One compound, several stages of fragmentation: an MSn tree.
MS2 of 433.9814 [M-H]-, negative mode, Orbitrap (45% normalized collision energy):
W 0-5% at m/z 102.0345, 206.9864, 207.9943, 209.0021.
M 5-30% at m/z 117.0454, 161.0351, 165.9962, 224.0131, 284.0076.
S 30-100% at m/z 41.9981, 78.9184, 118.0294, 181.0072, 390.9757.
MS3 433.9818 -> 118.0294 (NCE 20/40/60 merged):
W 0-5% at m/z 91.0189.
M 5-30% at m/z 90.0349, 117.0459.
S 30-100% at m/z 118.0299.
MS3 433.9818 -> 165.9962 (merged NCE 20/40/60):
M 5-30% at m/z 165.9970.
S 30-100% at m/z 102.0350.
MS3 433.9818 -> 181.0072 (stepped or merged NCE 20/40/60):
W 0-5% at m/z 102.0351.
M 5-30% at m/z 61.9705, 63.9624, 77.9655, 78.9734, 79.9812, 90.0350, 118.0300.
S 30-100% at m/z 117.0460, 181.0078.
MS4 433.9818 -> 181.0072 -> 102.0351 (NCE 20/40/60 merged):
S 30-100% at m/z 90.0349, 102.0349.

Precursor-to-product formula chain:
C17H13BrN3O4S- -(C10H9BrN2O2)-> C7H4NO2S-
C17H13BrN3O4S- -(C10H8BrNO2)-> C7H5N2O2S-
1. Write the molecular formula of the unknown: C17H14BrN3O4S
2. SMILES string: Cc1cc(Br)ccc1CC(=O)NS(=O)(=O)c1cccc(-c2nnco2)c1
